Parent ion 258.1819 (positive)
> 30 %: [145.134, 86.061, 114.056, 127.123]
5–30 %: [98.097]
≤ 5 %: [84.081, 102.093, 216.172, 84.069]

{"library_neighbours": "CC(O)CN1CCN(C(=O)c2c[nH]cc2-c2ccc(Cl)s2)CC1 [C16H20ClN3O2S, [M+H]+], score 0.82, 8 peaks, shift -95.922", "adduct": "[M+H]+", "formula": "C12H23N3O3", "precursor_ion": "C12H24N3O3+", "fragments": "145.134 C7H17N2O+, 127.123 C7H15N2+, 114.056 C5H8NO2+, 102.093 C5H12NO+, 98.097 C6H12N+, 86.061 C4H8NO+, 84.081 C5H10N+", "rdbe": "3", "smiles": "CC(=O)N(C)CC(=O)N1CCN(CC(C)O)CC1", "name": "N-(2-{4-[(2S)-2-hydroxypropyl]piperazin-1-yl}-2-oxoethyl)-N-methylacetamide", "instrument": "Bruker timsTOF Pro 2", "collision_energy": "40 eV", "ccs": "152.7"}
